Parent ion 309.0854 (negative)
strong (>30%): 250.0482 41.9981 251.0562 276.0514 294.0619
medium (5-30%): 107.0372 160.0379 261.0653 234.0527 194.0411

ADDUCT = [M-H]-
NEUTRAL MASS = 310.0929
FORMULA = C15H13F3N2O2
DIAGNOSTIC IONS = 41.9981 = cyanate
SMILES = COc1ccc(Nc2cccc(C(F)(F)F)c2)c(C(N)=O)c1
INSTRUMENT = Orbitrap ID-X
COLLISION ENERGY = NCE 60%
